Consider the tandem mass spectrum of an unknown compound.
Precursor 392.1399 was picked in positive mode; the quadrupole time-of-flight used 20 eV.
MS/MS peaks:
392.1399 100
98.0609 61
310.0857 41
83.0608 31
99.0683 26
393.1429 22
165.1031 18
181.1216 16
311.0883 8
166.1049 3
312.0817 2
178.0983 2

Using [M+H]+, the arithmetic 392.1399 - 1.0073 gives 391.1326 Da for M.
Taking C17H21N5O4S from the 126 candidates at 10 ppm (+3.1 ppm error, RDBE 10).
With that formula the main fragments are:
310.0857 C13H16N3O4S+, loss of C4H6N2
165.1031 C9H13N2O+, loss of C8H9N3O3S
98.0609 C5H8NO+, loss of C12H14N4O3S
83.0608 C4H7N2+, loss of C13H15N3O4S
Fragment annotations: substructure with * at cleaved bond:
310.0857 *C1OCCCC1NS(=O)(=O)c1cnc2onc(CC)c2c1
165.1031 *C1CCCOC1c1cnn(C)c1
98.0609 *NC1CCCOC1*
83.0608 *c1cnn(C)c1
Assigned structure c1(S(=O)(=O)NC2CCCOC2c2cnn(C)c2)cnc2onc(CC)c2c1; molecular formula C17H21N5O4S.
